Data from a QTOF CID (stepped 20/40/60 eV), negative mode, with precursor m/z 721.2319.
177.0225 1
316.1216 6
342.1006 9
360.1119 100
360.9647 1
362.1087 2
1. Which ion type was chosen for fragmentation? [2M-H]-
2. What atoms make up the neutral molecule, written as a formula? C18H20ClN3O3
3. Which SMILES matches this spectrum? O=C(O)CCC1CCCN(C(=O)c2cc(-c3ccc(Cl)cc3)[nH]n2)C1
4. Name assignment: 3-{1-[5-(4-chlorophenyl)-1H-pyrazole-3-carbonyl]piperidin-3-yl}propanoic acid
